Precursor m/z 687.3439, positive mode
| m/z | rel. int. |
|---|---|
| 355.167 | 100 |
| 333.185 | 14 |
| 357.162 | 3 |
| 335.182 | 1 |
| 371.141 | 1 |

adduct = [2M+Na]+
formula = C15H28N2O4S
instrument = Bruker timsTOF Pro 2
collision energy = 20/40/60 eV combined
ccs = 256.8
